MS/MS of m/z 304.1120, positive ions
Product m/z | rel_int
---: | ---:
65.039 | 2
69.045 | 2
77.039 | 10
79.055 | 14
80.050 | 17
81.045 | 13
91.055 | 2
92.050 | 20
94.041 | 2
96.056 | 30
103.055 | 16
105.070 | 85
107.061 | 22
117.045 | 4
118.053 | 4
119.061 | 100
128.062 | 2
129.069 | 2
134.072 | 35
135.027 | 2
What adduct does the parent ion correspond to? [M+H]+. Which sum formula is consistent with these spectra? C15H17N3O2S. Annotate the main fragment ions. 134.072 C7H8N3+; 119.061 C7H7N2+; 107.061 C6H7N2+; 105.070 C8H9+; 96.056 C4H6N3+. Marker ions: 77.039 = phenyl. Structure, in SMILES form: C#CCn1cc(CNS(=O)(=O)c2ccccc2CC)cn1. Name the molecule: 2-ethyl-N-{[1-(prop-2-yn-1-yl)-1H-pyrazol-4-yl]methyl}benzene-1-sulfonamide. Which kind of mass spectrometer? Bruker timsTOF Pro 2. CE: 40 eV. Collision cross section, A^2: 175.8.
